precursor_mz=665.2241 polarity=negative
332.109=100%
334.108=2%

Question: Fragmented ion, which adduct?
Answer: [2M-H]-
Question: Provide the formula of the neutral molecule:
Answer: C13H20FN3O4S
Question: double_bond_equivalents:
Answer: 5
Question: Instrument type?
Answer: Bruker timsTOF Pro 2
Question: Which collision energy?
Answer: 20 eV
Question: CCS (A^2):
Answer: 246.8
